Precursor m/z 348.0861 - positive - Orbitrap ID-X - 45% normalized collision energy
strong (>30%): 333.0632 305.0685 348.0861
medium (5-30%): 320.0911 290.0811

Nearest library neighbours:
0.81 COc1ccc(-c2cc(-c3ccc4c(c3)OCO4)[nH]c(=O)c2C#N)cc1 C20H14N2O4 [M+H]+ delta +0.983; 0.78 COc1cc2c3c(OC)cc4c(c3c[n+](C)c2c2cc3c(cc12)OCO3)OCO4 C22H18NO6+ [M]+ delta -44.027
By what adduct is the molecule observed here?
[M+H]+
Molecular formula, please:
C20H13NO5
Which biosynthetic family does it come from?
Alkaloids > Tyrosine alkaloids
Assigned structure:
Cn1c(=O)c2c3c(ccc2c2ccc4cc5c(cc4c21)OCO5)OCO3
Can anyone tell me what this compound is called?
Hydroxysanguinarine
Natural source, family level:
Papaveraceae
